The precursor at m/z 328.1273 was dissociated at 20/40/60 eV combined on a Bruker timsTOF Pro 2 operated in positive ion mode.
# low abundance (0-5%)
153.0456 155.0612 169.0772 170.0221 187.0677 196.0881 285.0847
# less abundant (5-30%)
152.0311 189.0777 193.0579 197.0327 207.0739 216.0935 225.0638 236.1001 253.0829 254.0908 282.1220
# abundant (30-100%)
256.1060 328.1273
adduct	[M+H]+
candidate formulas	C15H16F3N3O2 (+1.7 ppm), C13H13N9O2 (+2.5 ppm), C12H20F3N3O2S (-8.6 ppm), C14H18FN3O5 (-9.2 ppm), C11H12F3N9 (+9.9 ppm); 52 CHNOPSFCl formulas within 10 ppm
formula	C15H16F3N3O2
precursor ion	C15H17F3N3O2+
fragments	282.1220 C14H15F3N3+; 256.1060 C12H13F3N3+; 216.0935 C12H11FN3+
rdbe	8
smiles	C1CN(c2ccc(C(F)(F)F)c(C#N)c2)CCN1C(=O)C(C)O
